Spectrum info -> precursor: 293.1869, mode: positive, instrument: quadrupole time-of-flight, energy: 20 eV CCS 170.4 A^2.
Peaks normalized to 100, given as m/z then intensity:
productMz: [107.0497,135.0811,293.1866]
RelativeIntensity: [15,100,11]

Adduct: [M+H]+
Neutral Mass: 292.1787
Precursor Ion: C16H25N2O3+
Formula: C16H24N2O3
Smiles: CCOc1ccc(CN2CCCN(CC(=O)O)CC2)cc1
